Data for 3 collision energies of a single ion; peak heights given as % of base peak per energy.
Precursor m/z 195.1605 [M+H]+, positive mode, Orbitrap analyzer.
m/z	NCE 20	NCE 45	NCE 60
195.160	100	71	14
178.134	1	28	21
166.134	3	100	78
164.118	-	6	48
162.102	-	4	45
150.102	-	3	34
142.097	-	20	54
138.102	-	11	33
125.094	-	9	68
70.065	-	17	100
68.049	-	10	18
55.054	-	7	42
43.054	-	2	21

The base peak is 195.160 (C10H19N4+) when the collision energy is low and 70.065 (C4H8N+) when it is high.
fragments	178.134 C10H16N3+, 166.134 C9H16N3+, 164.118 C9H14N3+, 162.102 C9H12N3+, 150.102 C8H12N3+, 138.102 C7H12N3+, 125.094 C6H11N3+, 70.065 C4H8N+
formula	C10H18N4
smiles	CC(C)c1nnc2n1CC(CN)CC2
